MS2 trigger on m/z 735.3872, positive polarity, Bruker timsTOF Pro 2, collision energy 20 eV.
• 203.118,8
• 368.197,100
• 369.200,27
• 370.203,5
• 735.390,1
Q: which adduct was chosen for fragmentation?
[2M+H]+
Calc. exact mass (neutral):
367.1896
What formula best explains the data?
C21H25N3O3
Compute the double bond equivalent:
11
Please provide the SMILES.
c1ccc(NC(C)C(=O)Nc2ccccc2OCC)cc1N1CCCC1=O
